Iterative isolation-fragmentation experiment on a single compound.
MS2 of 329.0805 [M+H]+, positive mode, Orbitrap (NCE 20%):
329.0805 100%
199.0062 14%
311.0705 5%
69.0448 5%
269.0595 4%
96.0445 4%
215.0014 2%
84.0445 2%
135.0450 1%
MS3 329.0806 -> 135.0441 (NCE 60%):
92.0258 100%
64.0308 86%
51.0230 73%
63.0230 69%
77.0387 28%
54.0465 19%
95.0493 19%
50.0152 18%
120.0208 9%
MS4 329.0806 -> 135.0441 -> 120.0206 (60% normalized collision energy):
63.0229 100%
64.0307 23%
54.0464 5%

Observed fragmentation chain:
C13H17N2O6S+ -(C5H10N2O4S)-> C8H7O2+ -(CH3)-> C7H4O2+
Q: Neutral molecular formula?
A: C13H16N2O6S
Q: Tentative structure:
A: COc1ccc(S(=O)(=O)NC2CC(=O)N(C)C2)cc1C(=O)O
Q: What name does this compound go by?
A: 2-methoxy-5-[(1-methyl-5-oxopyrrolidin-3-yl)sulfamoyl]benzoic acid
